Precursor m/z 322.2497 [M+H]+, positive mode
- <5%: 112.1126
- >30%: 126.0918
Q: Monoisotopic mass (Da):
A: 321.2416
Q: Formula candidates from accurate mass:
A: C18H31N3O2 (+2.5 ppm), C16H36NO3P (-2.7 ppm), C17H36ClNO2 (-3.2 ppm), C11H28FN9O (+7.3 ppm); 9 CHNOPSFCl formulas within 10 ppm
Q: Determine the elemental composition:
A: C18H31N3O2
Q: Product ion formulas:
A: 126.0918 C7H12NO+
Q: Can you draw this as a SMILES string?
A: CN(CCN(CCN1CCCCC1)C(=O)C1CC1)C(=O)C1CC1
Q: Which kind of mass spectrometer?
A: Bruker timsTOF Pro 2
Q: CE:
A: 40 eV
Q: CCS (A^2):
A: 171.9
